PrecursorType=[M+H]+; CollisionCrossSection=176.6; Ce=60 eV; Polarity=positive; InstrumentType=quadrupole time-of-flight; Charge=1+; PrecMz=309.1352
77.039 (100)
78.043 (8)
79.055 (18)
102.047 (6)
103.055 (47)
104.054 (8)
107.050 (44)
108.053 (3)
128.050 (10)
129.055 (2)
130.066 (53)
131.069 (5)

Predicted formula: C17H16N4O2
SMILES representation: C(=O)(Cc1ccccc1O)NCc1cn(-c2ccccc2)nn1
Compound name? 2-(2-hydroxyphenyl)-N-[(1-phenyl-1H-1,2,3-triazol-4-yl)methyl]acetamide
